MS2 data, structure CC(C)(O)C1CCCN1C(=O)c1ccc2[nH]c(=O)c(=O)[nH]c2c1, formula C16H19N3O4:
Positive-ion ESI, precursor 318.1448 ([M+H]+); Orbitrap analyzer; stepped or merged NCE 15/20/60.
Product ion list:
LARGE	112.1122 [C7H14N+] 151.0510 161.0353 [C8H5N2O2+] 189.0300 [C9H5N2O3+] 300.1343 [C16H18N3O3+]
MEDIUM	105.0451 133.0403 [C7H5N2O+] 161.0462 179.0462 318.1447 [C16H20N3O4+]
SMALL	84.0810 [C5H10N+] 106.0292
